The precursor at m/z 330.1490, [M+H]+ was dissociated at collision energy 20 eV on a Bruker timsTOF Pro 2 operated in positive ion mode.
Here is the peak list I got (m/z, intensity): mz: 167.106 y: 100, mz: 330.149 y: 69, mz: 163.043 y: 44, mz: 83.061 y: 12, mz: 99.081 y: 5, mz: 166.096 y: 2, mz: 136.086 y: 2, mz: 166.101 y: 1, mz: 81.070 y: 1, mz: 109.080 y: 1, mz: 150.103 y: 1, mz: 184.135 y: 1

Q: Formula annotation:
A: C14H23N3O4S
Q: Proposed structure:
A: Cn1cc(C2CN(S(=O)(=O)CC3CCOCC3)CCO2)cn1
